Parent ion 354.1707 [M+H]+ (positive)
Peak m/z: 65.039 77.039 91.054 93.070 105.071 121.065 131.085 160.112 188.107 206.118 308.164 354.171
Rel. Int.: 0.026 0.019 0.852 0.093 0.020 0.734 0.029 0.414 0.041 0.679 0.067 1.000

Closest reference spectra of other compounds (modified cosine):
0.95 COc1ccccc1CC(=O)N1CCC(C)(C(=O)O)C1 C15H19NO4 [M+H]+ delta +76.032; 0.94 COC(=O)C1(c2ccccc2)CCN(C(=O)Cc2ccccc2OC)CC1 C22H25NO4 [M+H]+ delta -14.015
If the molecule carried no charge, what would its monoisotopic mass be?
353.1627
Provide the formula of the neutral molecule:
C21H23NO4
Elemental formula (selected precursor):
C21H24NO4+
2D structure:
COc1ccccc1CC(=O)N1CCC(C(=O)O)(c2ccccc2)CC1
Instrument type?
Bruker timsTOF Pro 2
Collision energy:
20/40/60 eV combined
CCS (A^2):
186.1
